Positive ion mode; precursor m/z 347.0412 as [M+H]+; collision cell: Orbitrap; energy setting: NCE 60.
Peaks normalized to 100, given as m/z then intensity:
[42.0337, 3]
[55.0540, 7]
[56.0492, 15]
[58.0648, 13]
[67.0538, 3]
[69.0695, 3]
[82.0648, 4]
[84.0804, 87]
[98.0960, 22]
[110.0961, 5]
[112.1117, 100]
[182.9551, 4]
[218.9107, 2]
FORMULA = C13H19BrN2O2S
SMILES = CCN1CCCC1CNS(=O)(=O)c1ccc(Br)cc1
